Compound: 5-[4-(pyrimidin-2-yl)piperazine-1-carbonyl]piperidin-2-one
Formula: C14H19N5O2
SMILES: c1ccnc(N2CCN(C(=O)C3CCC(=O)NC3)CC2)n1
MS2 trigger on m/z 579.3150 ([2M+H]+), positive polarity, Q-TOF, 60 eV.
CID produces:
  peak_mz      Int.       Ion
   98.061        16   C5H8NO+
  122.072        29   C6H8N3+
  148.088        15  C8H10N3+
  149.083         5   C7H9N4+
  163.098        10  C8H11N4+
  165.114       100  C8H13N4+
  177.114         7  C9H13N4+
  191.094         3 C9H11N4O+
  233.140        27 C12H17N4O+
  261.135        60 C13H17N4O2+
  273.135         9 C14H17N4O2+
  290.162        52 C14H20N5O2+
Ion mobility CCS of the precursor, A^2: 232.9
